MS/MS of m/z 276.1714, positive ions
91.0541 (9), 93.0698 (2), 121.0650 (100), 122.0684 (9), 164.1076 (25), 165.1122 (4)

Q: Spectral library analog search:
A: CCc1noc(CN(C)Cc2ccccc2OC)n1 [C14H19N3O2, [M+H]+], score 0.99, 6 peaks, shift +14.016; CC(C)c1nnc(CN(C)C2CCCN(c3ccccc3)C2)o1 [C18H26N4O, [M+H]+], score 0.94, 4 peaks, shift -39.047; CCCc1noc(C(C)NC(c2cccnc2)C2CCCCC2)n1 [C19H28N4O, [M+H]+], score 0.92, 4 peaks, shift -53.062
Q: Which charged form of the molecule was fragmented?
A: [M+H]+
Q: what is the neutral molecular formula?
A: C15H21N3O2
Q: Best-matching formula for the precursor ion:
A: C15H22N3O2+
Q: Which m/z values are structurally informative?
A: 91.0541 = benzyl/tropylium
Q: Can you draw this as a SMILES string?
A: COc1ccccc1CN(C)Cc1nc(C(C)C)no1
Q: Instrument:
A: Bruker timsTOF Pro 2
Q: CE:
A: 20 eV
Q: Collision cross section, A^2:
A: 164.2
